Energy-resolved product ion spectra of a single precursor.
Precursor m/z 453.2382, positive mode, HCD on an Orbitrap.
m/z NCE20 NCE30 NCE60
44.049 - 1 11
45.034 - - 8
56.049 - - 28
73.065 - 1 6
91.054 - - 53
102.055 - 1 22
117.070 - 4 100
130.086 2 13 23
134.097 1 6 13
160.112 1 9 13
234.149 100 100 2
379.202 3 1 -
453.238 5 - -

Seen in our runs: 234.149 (C14H20NO2+) tops the low-energy scan, 117.070 (C9H9+) tops the high-energy scan.
Adduct	[M+H]+
Fragments	234.149 C14H20NO2+, 160.112 C11H14N+, 134.097 C9H12N+, 130.086 C6H12NO2+, 117.070 C9H9+, 102.055 C4H8NO2+, 91.054 C7H7+, 56.049 C3H6N+
Formula	C26H32N2O5
Class	Peptoid-peptide hybrids
Name	Delapril
Smiles	CCOC(=O)C(CCc1ccccc1)NC(C)C(=O)N(CC(=O)O)C1Cc2ccccc2C1
